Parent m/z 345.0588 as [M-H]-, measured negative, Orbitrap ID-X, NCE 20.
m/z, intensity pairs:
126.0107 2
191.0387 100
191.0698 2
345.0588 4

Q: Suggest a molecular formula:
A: C14H14N6OS2
Q: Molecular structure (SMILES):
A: CC(=O)Nc1nc(CSc2nnc(-c3ccncc3)n2C)cs1
